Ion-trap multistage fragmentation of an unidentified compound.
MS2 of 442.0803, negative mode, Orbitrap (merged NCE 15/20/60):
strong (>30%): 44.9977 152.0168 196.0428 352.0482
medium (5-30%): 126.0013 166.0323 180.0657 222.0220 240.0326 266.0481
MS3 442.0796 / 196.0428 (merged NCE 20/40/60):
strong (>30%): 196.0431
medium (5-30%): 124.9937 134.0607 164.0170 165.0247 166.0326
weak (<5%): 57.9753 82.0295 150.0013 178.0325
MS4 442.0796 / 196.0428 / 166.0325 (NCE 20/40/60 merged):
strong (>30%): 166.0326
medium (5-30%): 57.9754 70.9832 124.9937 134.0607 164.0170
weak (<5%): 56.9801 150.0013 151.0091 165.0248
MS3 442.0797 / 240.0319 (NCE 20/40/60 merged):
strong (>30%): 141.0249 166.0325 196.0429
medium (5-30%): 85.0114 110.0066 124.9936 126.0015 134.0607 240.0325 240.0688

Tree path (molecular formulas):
C18H20NO10S-, minus C9H10O8 gives C9H10NO2S-, minus CH2O gives C8H8NOS-
C18H20NO10S-, minus C8H10O6 gives C10H10NO4S-
Note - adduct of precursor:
[M+HCOO]-
From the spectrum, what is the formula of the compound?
C17H19NO8S
State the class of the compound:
Organic acids and derivatives > Carboxylic acids and derivatives > Amino acids, peptides, and analogues
Which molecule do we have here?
Faropenem daloxate
Write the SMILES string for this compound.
Cc1oc(=O)oc1COC(=O)C1=C(C2CCCO2)SC2C(C(C)O)C(=O)N12
